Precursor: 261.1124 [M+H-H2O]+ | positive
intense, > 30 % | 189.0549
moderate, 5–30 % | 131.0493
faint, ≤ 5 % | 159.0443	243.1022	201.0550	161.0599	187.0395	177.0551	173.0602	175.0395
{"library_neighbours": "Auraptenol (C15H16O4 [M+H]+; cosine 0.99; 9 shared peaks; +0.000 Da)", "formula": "C15H18O5", "fragments": "243.1022 C15H15O3+, 189.0549 C11H9O3+, 159.0443 C10H7O2+, 131.0493 C9H7O+", "class": "Coumarins and derivatives", "np_class": "Shikimates and Phenylpropanoids / Coumarins", "groups": "alcohol; methoxy; benzene ring", "smiles": "COc1ccc2ccc(=O)oc2c1CC(O)C(C)(C)O", "name": "Meranzin", "reported_from": "Murraya paniculata, Phebalium tuberculosum, Murraya gleniei, Phebalium filifolium and others", "instrument": "Orbitrap ID-X", "collision_energy": "NCE 30"}
